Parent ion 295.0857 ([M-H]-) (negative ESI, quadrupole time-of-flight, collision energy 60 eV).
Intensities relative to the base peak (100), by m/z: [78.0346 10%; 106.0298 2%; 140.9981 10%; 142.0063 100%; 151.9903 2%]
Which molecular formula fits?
C14H17ClN2O3
Candidate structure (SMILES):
CCC1CC(C(=O)Nc2cccc(Cl)c2O)CC(=O)N1
